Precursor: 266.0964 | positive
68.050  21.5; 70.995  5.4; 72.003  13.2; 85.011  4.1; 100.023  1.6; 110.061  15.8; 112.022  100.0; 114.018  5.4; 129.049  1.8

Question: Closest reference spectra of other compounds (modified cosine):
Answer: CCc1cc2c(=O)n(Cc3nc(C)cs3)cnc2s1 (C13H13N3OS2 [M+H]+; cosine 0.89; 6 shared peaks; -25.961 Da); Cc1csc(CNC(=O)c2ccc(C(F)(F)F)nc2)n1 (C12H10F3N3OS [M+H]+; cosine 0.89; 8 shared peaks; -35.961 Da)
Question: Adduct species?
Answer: [M+H]+
Question: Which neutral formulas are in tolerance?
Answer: C10H9F2N7 (+1.4 ppm), C12H15N3O2S (+2.4 ppm), C13H16NO3P (+8.8 ppm), C5H15F3N5O2P (-9.1 ppm); 23 CHNOPSFCl formulas within 10 ppm
Question: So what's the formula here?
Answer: C12H15N3O2S
Question: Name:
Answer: 2-(3,5-dimethyl-1,2-oxazol-4-yl)-N-[(4-methyl-1,3-thiazol-2-yl)methyl]acetamide
Question: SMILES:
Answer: Cc1csc(CNC(=O)Cc2c(C)noc2C)n1
Question: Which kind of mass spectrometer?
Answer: Bruker timsTOF Pro 2
Question: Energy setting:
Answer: 40 eV
Question: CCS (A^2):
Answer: 161.3
